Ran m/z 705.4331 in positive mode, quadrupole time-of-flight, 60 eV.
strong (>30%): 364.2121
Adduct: [2M+Na]+. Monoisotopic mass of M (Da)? 341.2216. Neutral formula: C19H27N5O.
